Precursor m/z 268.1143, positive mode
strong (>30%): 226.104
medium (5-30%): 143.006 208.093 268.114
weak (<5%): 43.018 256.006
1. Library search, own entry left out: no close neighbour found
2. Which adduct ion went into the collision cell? [M+H]+
3. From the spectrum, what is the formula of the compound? C14H15F2NO2
4. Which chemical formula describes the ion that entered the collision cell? C14H16F2NO2+
5. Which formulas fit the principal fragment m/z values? 226.104 C12H14F2NO+, 208.093 C12H12F2N+
6. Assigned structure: CC(=O)N1CCC(C(=O)c2ccc(F)cc2F)CC1
7. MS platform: Orbitrap ID-X
8. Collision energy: NCE 30%
